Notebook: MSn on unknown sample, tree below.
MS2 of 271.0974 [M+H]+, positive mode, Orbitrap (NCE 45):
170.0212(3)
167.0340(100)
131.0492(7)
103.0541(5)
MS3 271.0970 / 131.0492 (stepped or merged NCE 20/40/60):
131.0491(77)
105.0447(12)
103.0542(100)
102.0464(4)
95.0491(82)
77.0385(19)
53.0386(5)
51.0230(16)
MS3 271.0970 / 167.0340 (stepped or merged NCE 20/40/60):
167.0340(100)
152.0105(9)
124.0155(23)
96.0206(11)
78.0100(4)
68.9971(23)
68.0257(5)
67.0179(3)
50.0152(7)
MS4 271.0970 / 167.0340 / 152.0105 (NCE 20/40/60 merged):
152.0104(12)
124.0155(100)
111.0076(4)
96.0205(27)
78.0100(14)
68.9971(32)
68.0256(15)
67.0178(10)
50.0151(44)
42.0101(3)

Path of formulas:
C16H15O4+, minus C7H8O3 gives C9H7O+
C16H15O4+, minus C8H8 gives C8H7O4+, minus CH3 gives C7H4O4+
What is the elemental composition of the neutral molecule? C16H14O4
Which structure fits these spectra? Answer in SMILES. C1(=O)CC(c2ccccc2)Oc2cc(O)cc(OC)c21
Identified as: Alpinetin
